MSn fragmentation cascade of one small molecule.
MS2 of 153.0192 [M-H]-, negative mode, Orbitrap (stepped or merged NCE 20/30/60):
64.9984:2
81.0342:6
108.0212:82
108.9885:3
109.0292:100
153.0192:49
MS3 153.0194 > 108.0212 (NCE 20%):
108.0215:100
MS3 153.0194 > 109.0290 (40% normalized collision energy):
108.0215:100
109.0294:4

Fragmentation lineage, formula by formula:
C7H5O4- -(CHO2)-> C6H4O2-
C7H5O4- -(CO2)-> C6H5O2-
Give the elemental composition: C7H6O4. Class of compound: Benzoic acids and derivatives. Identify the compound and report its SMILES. O=C(O)c1cc(O)ccc1O. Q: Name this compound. 2,5-DIHYDROXYBENZOIC ACID. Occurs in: Salvia officinalis, Vitis vinifera and 20 more.
